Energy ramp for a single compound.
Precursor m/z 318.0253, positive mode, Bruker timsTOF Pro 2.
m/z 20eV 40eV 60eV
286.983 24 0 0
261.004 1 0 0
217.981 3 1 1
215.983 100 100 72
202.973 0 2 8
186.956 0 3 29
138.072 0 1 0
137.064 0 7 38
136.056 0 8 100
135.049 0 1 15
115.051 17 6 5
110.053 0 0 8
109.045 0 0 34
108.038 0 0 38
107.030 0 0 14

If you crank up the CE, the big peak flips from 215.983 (C8H8BrFN+) to 136.056 (C8H7FN+).
adduct	[M+H]+
formula	C11H13BrFN3O2
smiles	CNC(=O)NC(=O)CNc1cc(Br)c(F)cc1C
